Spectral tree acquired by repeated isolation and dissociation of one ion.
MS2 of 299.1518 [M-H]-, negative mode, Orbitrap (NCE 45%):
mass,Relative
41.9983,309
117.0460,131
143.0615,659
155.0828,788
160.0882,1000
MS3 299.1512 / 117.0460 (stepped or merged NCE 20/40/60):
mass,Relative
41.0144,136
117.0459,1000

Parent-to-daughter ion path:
C16H19N4O2-, minus C9H14N2O2 gives C7H5N2-
{"formula": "C16H20N4O2", "smiles": "CC(NC(=O)C1CCN(C)C(=O)C1)c1nc2ccccc2[nH]1"}
